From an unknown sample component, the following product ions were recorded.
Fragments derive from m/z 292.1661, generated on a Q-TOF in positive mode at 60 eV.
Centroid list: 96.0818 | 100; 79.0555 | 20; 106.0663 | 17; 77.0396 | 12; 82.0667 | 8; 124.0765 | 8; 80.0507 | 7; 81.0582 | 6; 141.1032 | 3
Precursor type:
[M+H]+
Predicted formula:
C15H21N3O3
Proposed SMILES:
NC(=O)CC1(O)CCCN(C(=O)c2[nH]ccc2C2CC2)C1
Annotated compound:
2-[1-(3-cyclopropyl-1H-pyrrole-2-carbonyl)-3-hydroxypiperidin-3-yl]acetamide
